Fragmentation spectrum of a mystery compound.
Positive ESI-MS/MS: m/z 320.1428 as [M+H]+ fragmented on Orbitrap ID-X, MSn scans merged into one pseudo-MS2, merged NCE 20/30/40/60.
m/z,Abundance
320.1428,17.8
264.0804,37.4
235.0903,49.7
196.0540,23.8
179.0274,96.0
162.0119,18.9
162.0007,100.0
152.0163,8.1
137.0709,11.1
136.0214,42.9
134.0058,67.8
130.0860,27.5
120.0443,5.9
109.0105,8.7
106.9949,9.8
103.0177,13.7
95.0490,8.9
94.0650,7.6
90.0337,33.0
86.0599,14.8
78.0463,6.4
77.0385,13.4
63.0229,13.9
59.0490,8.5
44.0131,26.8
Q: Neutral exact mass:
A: 319.1354
Q: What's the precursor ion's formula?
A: C16H22N3O2S+
Q: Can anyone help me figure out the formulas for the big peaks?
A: 179.0274 C8H7N2OS+, 162.0007 C8H4NOS+, 134.0058 C7H4NS+
Q: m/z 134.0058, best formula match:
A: C7H4NS+
Q: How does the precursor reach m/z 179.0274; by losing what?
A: C8H15NO
Q: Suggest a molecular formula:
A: C16H21N3O2S
Q: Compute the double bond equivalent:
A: 8
Q: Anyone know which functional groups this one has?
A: amide; aniline nitrogen; benzene ring
Q: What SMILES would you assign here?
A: CC(C)(C)NC(=O)c1ccc(NC(=S)NC(=O)C2CC2)cc1
Q: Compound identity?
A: N-tert-butyl-4-{[(cyclopropylcarbonyl)carbamothioyl]amino}benzamide
